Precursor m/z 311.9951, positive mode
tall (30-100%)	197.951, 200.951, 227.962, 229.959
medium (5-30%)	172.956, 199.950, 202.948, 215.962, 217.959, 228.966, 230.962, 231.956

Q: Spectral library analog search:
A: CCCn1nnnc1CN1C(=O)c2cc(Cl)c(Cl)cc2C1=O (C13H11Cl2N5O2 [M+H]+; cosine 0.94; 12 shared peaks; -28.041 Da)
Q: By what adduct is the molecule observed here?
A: [M+H]+
Q: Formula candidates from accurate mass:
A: C10H12Cl2NO4P (-0.9 ppm), C12H7Cl2N3O3 (+4.4 ppm), C11H6F5NS2 (+5.3 ppm), C7H5F3N5O2PS (+7.9 ppm), C10H5N3O7S (+9.7 ppm); 61 CHNOPSFCl formulas within 10 ppm
Q: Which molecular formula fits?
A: C12H7Cl2N3O3
Q: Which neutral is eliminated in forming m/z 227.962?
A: C3H4N2O
Q: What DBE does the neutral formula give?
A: 10
Q: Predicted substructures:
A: imide; benzene ring; aryl chloride
Q: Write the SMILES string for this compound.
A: Cc1noc(CN2C(=O)c3cc(Cl)c(Cl)cc3C2=O)n1
Q: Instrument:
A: Bruker timsTOF Pro 2
Q: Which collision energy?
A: 40 eV
Q: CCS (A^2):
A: 164.2
